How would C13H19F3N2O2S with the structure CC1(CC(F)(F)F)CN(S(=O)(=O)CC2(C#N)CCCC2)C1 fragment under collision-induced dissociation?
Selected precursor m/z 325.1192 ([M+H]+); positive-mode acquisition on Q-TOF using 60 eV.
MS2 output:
81.0710:999 95.0864:613 79.0554:493 108.0821:444 91.0551:373 77.0402:333 110.0972:320 152.0695:281 234.1473:190 97.0455:186 80.0508:186 94.0659:171
CCS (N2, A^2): 167.8
